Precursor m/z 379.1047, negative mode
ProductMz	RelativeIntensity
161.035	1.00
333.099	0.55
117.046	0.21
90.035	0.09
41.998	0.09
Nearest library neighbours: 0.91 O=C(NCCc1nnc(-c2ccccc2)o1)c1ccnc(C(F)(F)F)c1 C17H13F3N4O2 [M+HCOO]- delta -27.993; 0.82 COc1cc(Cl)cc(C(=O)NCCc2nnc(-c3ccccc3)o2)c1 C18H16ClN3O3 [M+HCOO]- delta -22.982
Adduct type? [M+HCOO]-
Candidate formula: C18H14N4O3
Peak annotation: 333.099 C18H13N4O3-, 161.035 C8H5N2O2-, 117.046 C7H5N2-, 90.035 C6H4N-, 41.998 CNO-
Any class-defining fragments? 41.998 = cyanate
What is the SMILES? CC(NC(=O)Nc1ccc2c(c1)C(=O)NC2=O)c1ccc(C#N)cc1
Which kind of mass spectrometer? Orbitrap ID-X, MSn scans merged into one pseudo-MS2
Which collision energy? stepped or merged NCE 15/20/40/60
